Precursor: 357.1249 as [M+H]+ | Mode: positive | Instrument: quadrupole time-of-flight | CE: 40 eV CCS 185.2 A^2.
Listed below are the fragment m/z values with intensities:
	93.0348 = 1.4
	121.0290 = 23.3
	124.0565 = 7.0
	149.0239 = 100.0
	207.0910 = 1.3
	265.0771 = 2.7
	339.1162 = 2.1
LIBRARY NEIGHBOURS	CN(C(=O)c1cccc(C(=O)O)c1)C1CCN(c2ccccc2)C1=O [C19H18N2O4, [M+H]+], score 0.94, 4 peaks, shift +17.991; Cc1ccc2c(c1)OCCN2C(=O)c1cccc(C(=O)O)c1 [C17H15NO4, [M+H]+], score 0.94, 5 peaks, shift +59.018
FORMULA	C19H17FN2O4
SMILES	CN(C(=O)c1cccc(C(=O)O)c1)C1CCN(c2ccccc2F)C1=O
